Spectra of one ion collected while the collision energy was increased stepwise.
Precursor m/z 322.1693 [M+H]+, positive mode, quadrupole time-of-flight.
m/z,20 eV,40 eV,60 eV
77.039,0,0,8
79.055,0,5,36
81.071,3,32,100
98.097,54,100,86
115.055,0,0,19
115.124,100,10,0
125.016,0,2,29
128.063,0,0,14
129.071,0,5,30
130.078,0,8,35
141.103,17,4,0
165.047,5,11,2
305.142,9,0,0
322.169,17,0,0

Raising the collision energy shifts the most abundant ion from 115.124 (C6H15N2+) to 81.071 (C6H9+).
Fragments: 165.047 C10H10Cl+; 141.103 C7H13N2O+; 130.078 C10H10+; 129.071 C10H9+; 128.063 C10H8+; 125.016 C7H6Cl+; 115.124 C6H15N2+; 115.055 C9H7+
Formula: C17H24ClN3O
Smiles: NC1CCCCC1NC(=O)NC1CC(c2ccc(Cl)cc2)C1
